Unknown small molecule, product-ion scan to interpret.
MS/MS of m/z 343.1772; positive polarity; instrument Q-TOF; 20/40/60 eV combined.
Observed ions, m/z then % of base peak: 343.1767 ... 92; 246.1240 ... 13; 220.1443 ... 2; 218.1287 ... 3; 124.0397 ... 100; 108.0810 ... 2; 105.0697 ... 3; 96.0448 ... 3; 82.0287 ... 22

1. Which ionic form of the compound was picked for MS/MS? [M+H]+
2. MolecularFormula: C18H22N4O3
3. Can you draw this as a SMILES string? n1nc(C23CCCC2CN(C(=O)c2nc(C)oc2C)C3)oc1C1CC1
